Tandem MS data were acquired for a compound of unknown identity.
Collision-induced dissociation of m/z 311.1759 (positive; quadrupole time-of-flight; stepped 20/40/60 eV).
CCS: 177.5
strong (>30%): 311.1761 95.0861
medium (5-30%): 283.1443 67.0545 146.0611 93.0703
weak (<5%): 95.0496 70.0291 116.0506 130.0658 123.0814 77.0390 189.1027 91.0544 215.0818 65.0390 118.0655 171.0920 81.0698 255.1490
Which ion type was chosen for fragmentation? [M+H]+. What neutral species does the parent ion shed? C2H4 (ethylene) to 283.1443. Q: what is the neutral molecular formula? C19H22N2O2. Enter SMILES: C=CCC1(C(=O)N2CCOC(c3cccc(C#N)c3)C2)CCC1. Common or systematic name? 3-{4-[1-(prop-2-en-1-yl)cyclobutanecarbonyl]morpholin-2-yl}benzonitrile.
